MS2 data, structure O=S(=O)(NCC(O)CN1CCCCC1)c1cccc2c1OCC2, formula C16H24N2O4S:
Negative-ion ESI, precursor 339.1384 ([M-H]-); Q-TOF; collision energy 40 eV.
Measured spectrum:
MZ	rel_int	ion
119.0500	250	C8H7O-
134.0606	77
183.0118	157	C8H7O3S-
198.0231	999	C8H8NO3S-
339.1390	109	C16H23N2O4S-
CCS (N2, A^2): 184.9
